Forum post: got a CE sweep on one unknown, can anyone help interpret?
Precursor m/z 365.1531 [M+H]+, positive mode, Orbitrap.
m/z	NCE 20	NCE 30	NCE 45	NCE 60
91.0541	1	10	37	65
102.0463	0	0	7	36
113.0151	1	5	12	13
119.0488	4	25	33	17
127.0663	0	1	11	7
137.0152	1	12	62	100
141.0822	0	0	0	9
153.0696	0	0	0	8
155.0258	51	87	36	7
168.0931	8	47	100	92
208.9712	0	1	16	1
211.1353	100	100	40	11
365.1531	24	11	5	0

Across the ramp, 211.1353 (C10H16FN4+) is the base peak at the low end and 137.0152 (C8H6Cl+) at the high end.
Annotate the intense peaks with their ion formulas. 211.1353 C10H16FN4+; 168.0931 C8H11FN3+; 155.0258 C8H8ClO+; 137.0152 C8H6Cl+; 127.0663 C6H8FN2+; 119.0488 C8H7O+; 113.0151 C6H6Cl+; 91.0541 C7H7+. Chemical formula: C18H22ClFN4O. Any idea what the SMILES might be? c1(F)c(CC)ncnc1N1CCN(C(CO)c2ccc(Cl)cc2)CC1.
